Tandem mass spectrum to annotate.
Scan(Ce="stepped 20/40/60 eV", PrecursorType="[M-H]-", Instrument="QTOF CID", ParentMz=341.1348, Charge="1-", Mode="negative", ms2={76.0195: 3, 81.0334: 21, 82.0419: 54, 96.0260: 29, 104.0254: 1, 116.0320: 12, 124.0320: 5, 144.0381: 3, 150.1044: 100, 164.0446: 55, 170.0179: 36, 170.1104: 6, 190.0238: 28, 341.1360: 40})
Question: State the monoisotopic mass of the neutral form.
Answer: 342.1416
Question: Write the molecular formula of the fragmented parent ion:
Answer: C14H16F3N6O-
Question: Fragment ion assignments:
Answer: 190.0238 C6H3F3N3O-; 170.0179 C6H2F2N3O-; 164.0446 C5H5F3N3-; 124.0320 C5H3FN3-; 116.0320 C5H4F2N-; 76.0195 C5H2N-
Question: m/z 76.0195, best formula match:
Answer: C5H2N-
Question: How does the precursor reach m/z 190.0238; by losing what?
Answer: C8H13N3
Question: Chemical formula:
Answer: C14H17F3N6O
Question: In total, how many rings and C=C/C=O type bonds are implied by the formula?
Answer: 8
Question: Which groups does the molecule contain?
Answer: urea, pyrazole, trifluoromethyl
Question: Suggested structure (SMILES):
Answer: N(C(=O)Nc1ccnn1C(C)C1CC1)c1ccn(CC(F)(F)F)n1
